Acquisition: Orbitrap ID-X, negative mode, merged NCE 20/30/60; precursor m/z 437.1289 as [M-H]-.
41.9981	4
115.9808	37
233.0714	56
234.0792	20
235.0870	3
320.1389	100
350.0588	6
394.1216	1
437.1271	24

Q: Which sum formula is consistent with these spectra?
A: C22H22N4O4S
Q: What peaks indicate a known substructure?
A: 41.9981 = cyanate
Q: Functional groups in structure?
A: lactam; imide; tertiary amine; thioether; benzene ring; morpholine
Q: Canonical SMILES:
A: O=C1Nc2ccc(CN3C(=O)CSC3=O)cc2C1=Cc1cc(CN2CCOCC2)c[nH]1
